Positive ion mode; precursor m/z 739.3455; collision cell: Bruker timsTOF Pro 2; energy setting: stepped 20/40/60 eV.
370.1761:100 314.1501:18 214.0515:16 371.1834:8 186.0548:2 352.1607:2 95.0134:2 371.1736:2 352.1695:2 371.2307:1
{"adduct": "[2M+H]+", "formula": "C20H23N3O4", "precursor_ion": "C40H47N6O8+", "groups": "amide; benzene ring; furan", "smiles": "c1ccc(C(=O)N2CCCN(C(=O)CC)CC2)cc1NC(=O)c1ccco1"}
